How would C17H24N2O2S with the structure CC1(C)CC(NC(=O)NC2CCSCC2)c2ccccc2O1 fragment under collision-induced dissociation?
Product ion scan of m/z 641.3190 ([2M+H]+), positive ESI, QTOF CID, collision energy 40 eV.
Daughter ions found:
101.0421; 27 = C5H9S+
118.0689; 175 = C5H12NS+
144.0481; 21 = C6H10NOS+
161.0749; 171 = C6H13N2OS+
161.0967; 1000 = C11H13O+
